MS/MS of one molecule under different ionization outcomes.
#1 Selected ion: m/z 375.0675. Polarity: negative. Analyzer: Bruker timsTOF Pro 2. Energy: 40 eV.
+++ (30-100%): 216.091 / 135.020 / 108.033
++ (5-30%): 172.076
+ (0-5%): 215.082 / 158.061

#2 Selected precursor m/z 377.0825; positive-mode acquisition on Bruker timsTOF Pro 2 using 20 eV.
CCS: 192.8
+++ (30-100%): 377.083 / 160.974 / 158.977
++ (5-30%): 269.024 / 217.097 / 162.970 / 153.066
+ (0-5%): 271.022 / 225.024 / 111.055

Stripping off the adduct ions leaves 376.0748 from 375.0675 as [M-H]-; 376.0752 from 377.0825 as [M+H]+.
1. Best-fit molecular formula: C19H18Cl2N2O2
2. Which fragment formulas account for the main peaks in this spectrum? from the [M-H]- precursor, 216.091 C12H12N2O2-, 215.082 C12H11N2O2-, 135.020 C6H3N2O2-, 108.033 C5H4N2O-
3. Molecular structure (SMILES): O=C(CC1C=CCC1)Nc1ccc(=O)n(Cc2ccc(Cl)c(Cl)c2)c1
